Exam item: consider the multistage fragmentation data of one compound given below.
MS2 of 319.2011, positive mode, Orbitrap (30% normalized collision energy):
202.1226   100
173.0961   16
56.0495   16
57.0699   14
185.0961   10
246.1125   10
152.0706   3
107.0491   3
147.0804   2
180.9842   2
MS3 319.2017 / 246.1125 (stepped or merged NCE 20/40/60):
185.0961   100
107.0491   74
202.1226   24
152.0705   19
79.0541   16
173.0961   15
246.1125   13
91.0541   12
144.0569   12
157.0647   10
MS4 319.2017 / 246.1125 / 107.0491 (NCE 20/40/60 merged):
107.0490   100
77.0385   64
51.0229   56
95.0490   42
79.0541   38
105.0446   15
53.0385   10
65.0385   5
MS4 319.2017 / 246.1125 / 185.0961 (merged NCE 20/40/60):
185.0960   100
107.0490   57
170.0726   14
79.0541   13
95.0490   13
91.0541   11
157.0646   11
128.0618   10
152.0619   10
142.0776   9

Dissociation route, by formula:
C18H27N2O3+, minus C4H11N gives C14H16NO3+, minus C7H9NO2 gives C7H7O+
C18H27N2O3+, minus C4H11N gives C14H16NO3+, minus CH3NO2 gives C13H13O+
adduct	[M+H]+
formula	C18H26N2O3
smiles	CC(C)(C)OC(=O)N1CCC2(CC1)CC(N)c1ccccc1O2
